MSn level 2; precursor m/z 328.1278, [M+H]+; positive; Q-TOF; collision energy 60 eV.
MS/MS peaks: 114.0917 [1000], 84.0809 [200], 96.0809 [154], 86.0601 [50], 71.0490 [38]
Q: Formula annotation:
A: C15H16F3N3O2
Q: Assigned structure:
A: OC1CCCN(Cc2nc(-c3ccc(C(F)(F)F)cc3)no2)C1
